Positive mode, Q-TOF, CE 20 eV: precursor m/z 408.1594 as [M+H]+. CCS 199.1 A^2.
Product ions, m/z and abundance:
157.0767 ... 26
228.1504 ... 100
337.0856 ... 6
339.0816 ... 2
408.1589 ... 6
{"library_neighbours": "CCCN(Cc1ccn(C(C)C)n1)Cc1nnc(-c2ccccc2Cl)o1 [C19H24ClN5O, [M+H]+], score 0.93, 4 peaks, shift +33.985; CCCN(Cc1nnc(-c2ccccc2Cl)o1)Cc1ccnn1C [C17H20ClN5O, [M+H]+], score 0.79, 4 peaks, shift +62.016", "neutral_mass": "407.1513", "formula": "C22H22ClN5O", "smiles": "CCCN(Cc1ccn(-c2ccccc2)n1)Cc1nnc(-c2ccccc2Cl)o1"}
